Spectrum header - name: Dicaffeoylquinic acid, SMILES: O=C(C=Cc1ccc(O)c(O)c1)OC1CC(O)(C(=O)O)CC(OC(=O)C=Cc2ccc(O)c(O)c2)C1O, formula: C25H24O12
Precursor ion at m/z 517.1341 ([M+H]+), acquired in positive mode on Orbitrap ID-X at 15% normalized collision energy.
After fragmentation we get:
499.124 15 C25H23O11+
337.093 2 C16H17O8+
319.082 4 C16H15O7+
163.039 100 C9H7O3+
